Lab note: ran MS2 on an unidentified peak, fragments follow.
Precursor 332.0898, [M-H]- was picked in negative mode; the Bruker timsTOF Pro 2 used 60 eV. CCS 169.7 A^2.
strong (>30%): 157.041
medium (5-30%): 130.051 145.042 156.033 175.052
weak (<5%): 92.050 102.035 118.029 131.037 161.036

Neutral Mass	333.0961
Precursor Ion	C15H14N3O6-
Fragments	175.052 C9H7N2O2-; 157.041 C9H5N2O-; 156.033 C9H4N2O-
Formula	C15H15N3O6
Rdbe	10
Groups	carboxylic acid; amide; benzene ring; morpholine; pyrimidine
Smiles	O=C(O)C1COCCN1C(=O)Cn1c(=O)[nH]c2ccccc2c1=O
